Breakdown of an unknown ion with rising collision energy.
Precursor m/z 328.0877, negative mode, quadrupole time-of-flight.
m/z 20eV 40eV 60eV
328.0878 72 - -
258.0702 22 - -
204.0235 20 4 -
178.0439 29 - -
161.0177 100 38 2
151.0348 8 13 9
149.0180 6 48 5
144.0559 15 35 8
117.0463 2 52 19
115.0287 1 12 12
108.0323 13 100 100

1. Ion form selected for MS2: [M-H]-
2. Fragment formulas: 258.0702 C13H12N3OS-; 204.0235 C9H6N3OS-; 178.0439 C8H8N3S-; 161.0177 C8H5N2S-; 151.0348 C7H7N2S-; 149.0180 C7H5N2S-
3. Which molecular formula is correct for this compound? C15H15N5O2S
4. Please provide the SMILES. COc1ccc(NC(=O)Nc2sc3c(c2C#N)CCNC3)cn1
